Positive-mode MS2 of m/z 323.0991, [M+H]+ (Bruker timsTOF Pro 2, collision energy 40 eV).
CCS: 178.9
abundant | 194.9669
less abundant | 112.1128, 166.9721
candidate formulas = C14H18N4OS2 (-1.2 ppm), C16H19ClN2OS (+3.6 ppm), C18H17ClF2O (-5.5 ppm), C19H15FN2S (-6.8 ppm), C8H20F2N4O3S2 (-8.3 ppm); 73 CHNOPSFCl formulas within 10 ppm
formula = C16H19ClN2OS
smiles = O=C(NCCC1CCCNC1)c1sc2ccccc2c1Cl
